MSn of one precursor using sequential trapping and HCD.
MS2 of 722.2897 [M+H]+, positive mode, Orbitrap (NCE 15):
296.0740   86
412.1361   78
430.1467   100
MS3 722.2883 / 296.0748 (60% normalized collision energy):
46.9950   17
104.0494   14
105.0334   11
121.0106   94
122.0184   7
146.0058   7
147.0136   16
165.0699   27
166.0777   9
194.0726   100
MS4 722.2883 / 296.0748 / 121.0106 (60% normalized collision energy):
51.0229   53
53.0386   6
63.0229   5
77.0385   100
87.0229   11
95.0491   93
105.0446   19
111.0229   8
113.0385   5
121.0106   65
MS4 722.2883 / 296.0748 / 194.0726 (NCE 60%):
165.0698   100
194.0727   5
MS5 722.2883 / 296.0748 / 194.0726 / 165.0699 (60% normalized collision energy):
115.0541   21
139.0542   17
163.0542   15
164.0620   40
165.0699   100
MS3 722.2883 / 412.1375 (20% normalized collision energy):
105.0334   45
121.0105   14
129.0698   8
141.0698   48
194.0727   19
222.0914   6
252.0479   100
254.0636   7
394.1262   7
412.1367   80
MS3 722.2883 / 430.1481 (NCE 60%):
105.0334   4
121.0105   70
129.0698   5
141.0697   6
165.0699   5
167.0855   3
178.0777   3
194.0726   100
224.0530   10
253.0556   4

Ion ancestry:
C41H44N3O7S+, minus C24H30N2O5 gives C17H14NO2S+, minus C3H4NOS gives C14H10O+, minus CHO gives C13H9+
C41H44N3O7S+, minus C15H22N2O5 gives C26H22NO2S+
C41H44N3O7S+, minus C15H20N2O4 gives C26H24NO3S+
{"formula": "C41H43N3O7S", "smiles": "O=C(CCCCCCC(=O)Nc1ccc(C2OC(CSc3nc(-c4ccccc4)c(-c4ccccc4)o3)CC(c3ccc(CO)cc3)O2)cc1)NO", "name": "Tubacin"}
